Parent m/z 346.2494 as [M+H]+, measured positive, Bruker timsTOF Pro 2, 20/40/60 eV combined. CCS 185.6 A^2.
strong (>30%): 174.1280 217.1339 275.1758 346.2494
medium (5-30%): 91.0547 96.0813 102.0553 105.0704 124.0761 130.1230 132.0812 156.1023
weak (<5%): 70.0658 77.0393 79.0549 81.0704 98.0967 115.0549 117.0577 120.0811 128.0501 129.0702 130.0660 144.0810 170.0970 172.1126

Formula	C20H31N3O2
Smiles	C1CCCN1CC(NC(=O)N1CCCC(COC)C1)c1ccccc1
